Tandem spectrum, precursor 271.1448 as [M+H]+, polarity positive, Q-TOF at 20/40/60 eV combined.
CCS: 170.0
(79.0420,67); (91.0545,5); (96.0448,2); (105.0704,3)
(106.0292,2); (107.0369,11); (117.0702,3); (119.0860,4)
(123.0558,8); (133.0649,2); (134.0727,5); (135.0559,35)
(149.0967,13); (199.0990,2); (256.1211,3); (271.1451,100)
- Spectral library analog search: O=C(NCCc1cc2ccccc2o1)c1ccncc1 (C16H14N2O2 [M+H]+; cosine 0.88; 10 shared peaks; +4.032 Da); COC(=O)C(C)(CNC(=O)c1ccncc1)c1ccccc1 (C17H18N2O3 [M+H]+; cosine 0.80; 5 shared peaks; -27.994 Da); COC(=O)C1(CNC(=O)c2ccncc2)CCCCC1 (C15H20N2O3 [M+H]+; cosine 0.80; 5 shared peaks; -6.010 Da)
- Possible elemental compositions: C7H20FN6O2P (+2.2 ppm), C16H18N2O2 (+2.6 ppm), C14H23O3P (-3.5 ppm), C12H24ClFO3 (-8.4 ppm); 19 CHNOPSFCl formulas within 10 ppm
- Formula: C16H18N2O2
- Predicted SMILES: Cc1ccc(OC)c(CCNC(=O)c2ccncc2)c1
- What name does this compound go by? N-[2-(2-methoxy-5-methylphenyl)ethyl]pyridine-4-carboxamide
